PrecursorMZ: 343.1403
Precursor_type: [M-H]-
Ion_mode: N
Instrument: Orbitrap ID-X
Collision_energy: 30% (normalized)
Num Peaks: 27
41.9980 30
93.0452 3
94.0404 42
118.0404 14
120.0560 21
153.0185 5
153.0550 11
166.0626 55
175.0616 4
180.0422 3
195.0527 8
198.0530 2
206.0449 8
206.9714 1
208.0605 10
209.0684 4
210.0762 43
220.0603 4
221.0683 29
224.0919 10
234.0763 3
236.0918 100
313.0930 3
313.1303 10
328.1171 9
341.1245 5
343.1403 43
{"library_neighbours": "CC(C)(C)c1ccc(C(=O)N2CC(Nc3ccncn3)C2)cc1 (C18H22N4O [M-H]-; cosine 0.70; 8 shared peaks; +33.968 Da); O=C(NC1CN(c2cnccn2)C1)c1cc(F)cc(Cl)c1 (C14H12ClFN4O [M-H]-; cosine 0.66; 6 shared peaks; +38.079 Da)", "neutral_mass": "344.1485", "formula": "C17H20N4O4", "fragments": "236.0918 C12H14NO4-, 210.0762 C10H12NO4-, 94.0404 C4H4N3-", "groups": "amide; methoxy; benzene ring", "smiles": "COc1cc(C(=O)NC2CN(c3cnccn3)C2)cc(OC)c1OC"}
